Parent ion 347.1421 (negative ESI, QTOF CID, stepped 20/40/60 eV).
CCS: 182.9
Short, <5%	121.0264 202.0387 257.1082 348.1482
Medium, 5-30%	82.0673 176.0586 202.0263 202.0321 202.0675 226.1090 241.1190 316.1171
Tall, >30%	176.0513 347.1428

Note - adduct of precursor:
[M-H]-
What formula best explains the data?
C18H21FN2O4
Major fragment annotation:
241.1190 C11H17N2O4-; 202.0321 C11H5FNO2-; 176.0586 C9H8N2O2-; 176.0513 C10H7FNO-; 82.0673 C5H8N-
Give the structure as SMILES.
COCCC1COCCN1C(=O)Cc1coc(-c2ccc(F)cc2)n1
Compound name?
2-[2-(4-fluorophenyl)-1,3-oxazol-4-yl]-1-[3-(2-methoxyethyl)morpholin-4-yl]ethan-1-one
